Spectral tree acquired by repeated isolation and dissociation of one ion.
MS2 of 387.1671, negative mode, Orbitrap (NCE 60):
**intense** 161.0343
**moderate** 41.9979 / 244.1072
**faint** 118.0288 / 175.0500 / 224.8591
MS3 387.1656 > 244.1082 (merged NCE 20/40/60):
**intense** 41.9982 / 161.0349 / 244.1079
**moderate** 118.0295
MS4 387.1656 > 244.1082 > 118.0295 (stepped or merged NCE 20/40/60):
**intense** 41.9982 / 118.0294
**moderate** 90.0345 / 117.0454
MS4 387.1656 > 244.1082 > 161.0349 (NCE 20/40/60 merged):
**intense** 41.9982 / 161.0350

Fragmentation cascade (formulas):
C19H23N4O5- -(C6H9NO3)-> C13H14N3O2- -(C5H9N)-> C8H5N2O2-
adduct: [M-H]-
formula: C19H24N4O5
smiles: CCOC(=O)C(C)NC(=O)N1CCC(n2c(=O)[nH]c3ccccc3c2=O)CC1
